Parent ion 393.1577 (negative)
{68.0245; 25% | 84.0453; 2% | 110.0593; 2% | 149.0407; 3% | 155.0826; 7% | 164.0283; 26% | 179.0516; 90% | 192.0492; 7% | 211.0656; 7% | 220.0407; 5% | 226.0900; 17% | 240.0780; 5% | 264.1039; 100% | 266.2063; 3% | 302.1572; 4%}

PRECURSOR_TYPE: [M+HCOO]-
Which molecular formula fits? C17H21FN4O3
Can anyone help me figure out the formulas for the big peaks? 264.1039 C14H15FNO3-, 179.0516 C10H8FO2-, 68.0245 C2H2N3-
RDB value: 9
Tentative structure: COc1ccc(CCC(=O)N2CCC(O)(Cn3ccnn3)C2)cc1F
Identity: 3-(3-fluoro-4-methoxyphenyl)-1-{3-hydroxy-3-[(1H-1,2,3-triazol-1-yl)methyl]pyrrolidin-1-yl}propan-1-one
Which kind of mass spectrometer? Bruker timsTOF Pro 2
Which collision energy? 40 eV
CCS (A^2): 187.1
